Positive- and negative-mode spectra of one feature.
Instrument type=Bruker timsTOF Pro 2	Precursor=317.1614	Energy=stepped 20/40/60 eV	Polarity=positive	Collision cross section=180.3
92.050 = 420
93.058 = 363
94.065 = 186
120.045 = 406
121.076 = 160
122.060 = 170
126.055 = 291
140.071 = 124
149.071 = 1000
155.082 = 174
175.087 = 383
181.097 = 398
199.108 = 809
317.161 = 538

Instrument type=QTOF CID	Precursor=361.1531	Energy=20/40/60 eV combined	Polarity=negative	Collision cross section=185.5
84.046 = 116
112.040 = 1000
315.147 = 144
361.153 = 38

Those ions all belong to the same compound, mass 316.1541 from 317.1614 as [M+H]+, 316.1549 from 361.1531 as [M+HCOO]-.
Formula: C16H20N4O3
Fragments: from the [M+H]+ precursor, 181.097 C9H13N2O2+, 175.087 C10H11N2O+, 149.071 C8H9N2O+, 120.045 C7H6NO+, 92.050 C6H6N+
Smiles: N1(C(=O)c2cncc(C)c2)CC(N2CC(C(=O)NC)CC2=O)C1
